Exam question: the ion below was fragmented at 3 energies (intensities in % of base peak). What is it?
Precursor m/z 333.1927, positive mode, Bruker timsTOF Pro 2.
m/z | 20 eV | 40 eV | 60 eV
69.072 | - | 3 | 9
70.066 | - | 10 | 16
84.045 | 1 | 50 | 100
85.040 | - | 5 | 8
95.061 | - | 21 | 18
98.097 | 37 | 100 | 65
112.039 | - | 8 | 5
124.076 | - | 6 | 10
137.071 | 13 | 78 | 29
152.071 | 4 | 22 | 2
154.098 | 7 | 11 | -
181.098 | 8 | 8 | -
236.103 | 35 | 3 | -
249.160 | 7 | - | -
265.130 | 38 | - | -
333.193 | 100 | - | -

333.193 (C17H25N4O3+) is most intense at low collision energy but is overtaken by 84.045 (C4H6NO+) at high collision energy.
Adduct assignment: [M+H]+. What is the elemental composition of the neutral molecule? C17H24N4O3. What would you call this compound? 1-cyclopentyl-N-[1-(5-methyl-1,2,4-oxadiazol-3-yl)cyclobutyl]-5-oxopyrrolidine-3-carboxamide. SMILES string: Cc1nc(C2(NC(=O)C3CC(=O)N(C4CCCC4)C3)CCC2)no1.
